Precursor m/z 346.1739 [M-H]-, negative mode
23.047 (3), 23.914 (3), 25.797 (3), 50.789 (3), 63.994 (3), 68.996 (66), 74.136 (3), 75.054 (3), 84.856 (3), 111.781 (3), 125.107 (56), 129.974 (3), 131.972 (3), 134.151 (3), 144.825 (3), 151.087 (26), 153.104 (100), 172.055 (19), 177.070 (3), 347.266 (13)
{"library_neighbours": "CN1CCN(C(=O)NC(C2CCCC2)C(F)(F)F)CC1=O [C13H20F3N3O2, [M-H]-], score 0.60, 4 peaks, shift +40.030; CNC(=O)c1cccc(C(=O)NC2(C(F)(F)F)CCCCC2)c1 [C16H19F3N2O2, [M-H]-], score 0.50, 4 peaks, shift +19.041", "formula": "C16H24F3N3O2", "precursor_ion": "C16H23F3N3O2-", "fragments": "151.087 C8H11N2O-, 125.107 C7H13N2-, 68.996 CF3-", "smiles": "CN1CC2C(CCCN2C(=O)NC(C2CCCC2)C(F)(F)F)C1=O", "instrument": "Bruker timsTOF Pro 2", "collision_energy": "40 eV", "ccs": "198.2"}
